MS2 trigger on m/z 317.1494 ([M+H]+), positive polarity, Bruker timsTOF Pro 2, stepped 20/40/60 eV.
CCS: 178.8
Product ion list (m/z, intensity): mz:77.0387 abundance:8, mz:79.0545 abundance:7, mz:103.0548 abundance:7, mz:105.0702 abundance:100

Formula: C17H20N2O4
Groups: ester, amide, benzene ring
Smiles: C(c1ccc(C)cc1)N(CC(=O)OCC)C(=O)c1cc(C)on1
